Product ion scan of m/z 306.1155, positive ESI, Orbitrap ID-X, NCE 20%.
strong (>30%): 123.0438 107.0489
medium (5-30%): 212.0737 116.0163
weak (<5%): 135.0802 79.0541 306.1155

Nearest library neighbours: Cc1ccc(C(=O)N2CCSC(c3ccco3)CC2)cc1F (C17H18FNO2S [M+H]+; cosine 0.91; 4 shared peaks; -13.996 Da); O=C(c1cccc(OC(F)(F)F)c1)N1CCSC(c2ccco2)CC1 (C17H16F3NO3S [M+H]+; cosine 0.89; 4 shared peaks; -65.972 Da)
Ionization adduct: [M+H]+
Identify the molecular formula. C16H19NO3S
Which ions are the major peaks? 212.0737 C10H14NO2S+; 123.0438 C7H7O2+; 107.0489 C7H7O+
How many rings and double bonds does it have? 8
Functional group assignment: amide, thioether, furan
Suggested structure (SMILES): Cc1cc(C(=O)N2CCSC(c3ccco3)CC2)c(C)o1
